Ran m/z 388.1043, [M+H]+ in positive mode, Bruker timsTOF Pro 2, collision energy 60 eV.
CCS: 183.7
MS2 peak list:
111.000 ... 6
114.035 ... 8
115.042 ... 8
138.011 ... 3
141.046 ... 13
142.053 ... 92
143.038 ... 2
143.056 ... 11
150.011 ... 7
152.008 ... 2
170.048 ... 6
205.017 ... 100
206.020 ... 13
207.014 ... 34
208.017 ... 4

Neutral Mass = 387.0961
Precursor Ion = C17H18ClF3N3O2+
Formula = C17H17ClF3N3O2
Rdbe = 9
Groups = amide; alcohol; benzene ring; pyrazole; trifluoromethyl; aryl chloride
Smiles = FC(F)(F)C1(O)CCCN(C(=O)c2ccn(-c3ccccc3Cl)n2)CC1
